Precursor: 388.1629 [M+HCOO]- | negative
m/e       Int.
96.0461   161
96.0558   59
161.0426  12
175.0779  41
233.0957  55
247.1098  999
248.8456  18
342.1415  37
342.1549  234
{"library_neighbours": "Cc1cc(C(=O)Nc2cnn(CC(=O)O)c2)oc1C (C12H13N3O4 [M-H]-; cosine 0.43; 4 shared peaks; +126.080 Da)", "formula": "C17H21N5O3", "fragments": "342.1549 C17H20N5O3-; 247.1098 C13H15N2O3-; 175.0779 C11H11O2-; 96.0558 C4H6N3-; 96.0461 C5H6NO-", "neutral_losses": "CH2O2 (formic acid from the adduct) to 342.1549", "groups": "amide; tertiary amine; benzene ring", "smiles": "Cc1nnc2n1CCN(C(C)C(=O)NCc1ccc3c(c1)OCO3)C2", "instrument": "Bruker timsTOF Pro 2", "collision_energy": "40 eV", "ccs": "191.8"}
